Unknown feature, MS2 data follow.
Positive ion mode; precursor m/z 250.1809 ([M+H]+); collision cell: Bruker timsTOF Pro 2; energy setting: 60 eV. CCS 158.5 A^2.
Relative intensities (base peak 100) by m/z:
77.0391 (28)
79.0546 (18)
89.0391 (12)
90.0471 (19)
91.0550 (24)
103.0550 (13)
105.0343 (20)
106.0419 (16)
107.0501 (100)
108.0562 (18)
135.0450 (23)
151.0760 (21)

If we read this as [M+H]+, the neutral should be 250.1809 - 1.0073 = 249.1736 Da.
Filtering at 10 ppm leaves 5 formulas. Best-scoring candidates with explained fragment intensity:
C8H23N7S +0.2 ppm, 14%
C12H24FNO3 -1.6 ppm, 0%
C15H23NO2 +3.0 ppm, 94%
C10H24ClN5 +6.4 ppm, 58%
C8H20FN7O +9.2 ppm, 11%
On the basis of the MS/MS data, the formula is C15H23NO2 (+3.0 ppm; 5 rings and double bonds).
Proposed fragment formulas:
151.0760 C9H11O2+, loss of C6H13N
135.0450 C8H7O2+, loss of C7H17N
107.0501 C7H7O+, loss of C8H17NO; hydroxybenzyl
91.0550 C7H7+, loss of C8H17NO2; benzyl/tropylium
77.0391 C6H5+, loss of C9H19NO2; phenyl
Fragment-to-structure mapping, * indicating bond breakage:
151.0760 *Cc1ccc(OC)c(OC)c1
135.0450 *c1ccc(OC)c(OC)c1
Best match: c1(OC)cc(CCC2CCCCN2)ccc1OC [C15H23NO2]
